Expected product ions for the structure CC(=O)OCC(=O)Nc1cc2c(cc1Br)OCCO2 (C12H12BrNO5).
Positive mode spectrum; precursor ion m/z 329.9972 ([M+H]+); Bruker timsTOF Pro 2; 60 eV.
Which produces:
weak (up to 5%)	209.069 [C10H11NO4+]	135.031	125.048	136.038
medium (5 to 30%)	150.055 [C8H8NO2+]	163.063 [C9H9NO2+]	107.036	67.043	79.042
strong (over 30%)	151.063 [C8H9NO2+]	95.037
